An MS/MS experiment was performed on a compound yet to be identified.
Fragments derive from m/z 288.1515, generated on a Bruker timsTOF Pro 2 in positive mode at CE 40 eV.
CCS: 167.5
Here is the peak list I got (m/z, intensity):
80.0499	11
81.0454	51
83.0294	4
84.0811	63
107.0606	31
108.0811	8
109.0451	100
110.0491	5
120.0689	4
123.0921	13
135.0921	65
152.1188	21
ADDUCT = [M+H]+
NEUTRAL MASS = 287.1434
PRECURSOR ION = C16H19FN3O+
FRAGMENTS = 135.0921 C8H11N2+, 109.0451 C7H6F+, 84.0811 C5H10N+
DIAGNOSTIC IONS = 109.0451 = fluorobenzyl, 84.0811 = tetrahydropyridinium (piperidine type)
FORMULA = C16H18FN3O
RDBE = 9
GROUPS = amide, benzene ring, piperidine, pyrazole, aryl fluoride
SMILES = O=C(Cc1ccc(F)cc1)N1CCCCC1c1cn[nH]c1
